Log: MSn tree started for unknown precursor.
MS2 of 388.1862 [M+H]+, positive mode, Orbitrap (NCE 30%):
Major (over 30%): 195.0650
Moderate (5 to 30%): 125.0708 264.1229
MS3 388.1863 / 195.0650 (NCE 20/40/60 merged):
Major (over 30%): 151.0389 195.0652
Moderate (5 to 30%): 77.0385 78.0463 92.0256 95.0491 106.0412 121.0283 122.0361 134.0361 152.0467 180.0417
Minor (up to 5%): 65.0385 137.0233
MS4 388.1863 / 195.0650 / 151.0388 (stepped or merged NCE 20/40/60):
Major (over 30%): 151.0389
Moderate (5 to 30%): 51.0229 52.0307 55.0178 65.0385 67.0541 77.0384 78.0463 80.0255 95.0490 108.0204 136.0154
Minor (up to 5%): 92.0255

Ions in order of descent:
C20H26N3O5+, minus C10H15N3O gives C10H11O4+, minus C2H4O gives C8H7O3+
formula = C20H25N3O5
smiles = COc1ccc(C(=O)N2CCC(Oc3cc(C)nc(C)n3)C2)c(OC)c1OC
name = 2,4-dimethyl-6-{[1-(2,3,4-trimethoxybenzoyl)pyrrolidin-3-yl]oxy}pyrimidine
